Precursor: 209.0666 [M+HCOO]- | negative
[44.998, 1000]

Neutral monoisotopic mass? 164.0685
Formulas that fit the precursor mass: C6H12O5 (-0.5 ppm)
What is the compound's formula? C6H12O5
Superclass/class: Organooxygen compounds
NPClassifier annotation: Carbohydrates; Polyols; Cyclitols
Name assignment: Desoxy-inosit
What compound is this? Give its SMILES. C1(O)CC(O)C(O)C(O)C1O
Producer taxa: Viscum coloratum, Viscum articulatum, Manilkara hexandra and others
Which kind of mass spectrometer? Orbitrap ID-X
Energy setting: NCE 20%
